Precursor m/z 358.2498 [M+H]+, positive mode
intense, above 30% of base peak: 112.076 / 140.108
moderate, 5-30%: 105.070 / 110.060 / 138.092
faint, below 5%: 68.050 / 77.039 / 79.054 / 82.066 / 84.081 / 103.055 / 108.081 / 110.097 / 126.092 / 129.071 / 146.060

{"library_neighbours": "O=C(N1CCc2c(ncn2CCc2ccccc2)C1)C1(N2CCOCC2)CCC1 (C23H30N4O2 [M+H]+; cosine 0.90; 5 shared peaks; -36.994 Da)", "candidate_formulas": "C21H31N3O2 (+2.5 ppm), C11H29F2N9O2 (+3.6 ppm), C10H31N9O5 (-6.4 ppm), C26H31N (-8.8 ppm); 21 CHNOPSFCl formulas within 10 ppm", "formula": "C21H31N3O2", "fragments": "140.108 C8H14NO+, 138.092 C8H12NO+, 112.076 C6H10NO+, 110.060 C6H8NO+, 108.081 C7H10N+, 105.070 C8H9+, 84.081 C5H10N+", "smiles": "C1CCC1(C(=O)NCc1cccc(CN2CCCC2)c1)N1CCOCC1", "name": "1-(morpholin-4-yl)-N-({3-[(pyrrolidin-1-yl)methyl]phenyl}methyl)cyclobutane-1-carboxamide", "instrument": "Bruker timsTOF Pro 2", "collision_energy": "60 eV", "ccs": "182.2"}
